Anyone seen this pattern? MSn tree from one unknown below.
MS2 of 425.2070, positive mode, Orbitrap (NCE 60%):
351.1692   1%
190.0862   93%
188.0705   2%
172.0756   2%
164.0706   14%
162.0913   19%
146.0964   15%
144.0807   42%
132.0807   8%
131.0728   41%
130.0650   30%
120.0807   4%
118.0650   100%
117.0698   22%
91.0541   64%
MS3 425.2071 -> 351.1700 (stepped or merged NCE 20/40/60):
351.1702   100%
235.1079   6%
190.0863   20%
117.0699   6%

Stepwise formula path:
C24H29N2O5+ -(C3H6O2)-> C21H23N2O3+
1. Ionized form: [M+H]+
2. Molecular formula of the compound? C24H28N2O5
3. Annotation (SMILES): OC(=O)CN1C(=O)C(NC(CCc2ccccc2)C(=O)OCC)CCc2ccccc21
4. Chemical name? benazepril
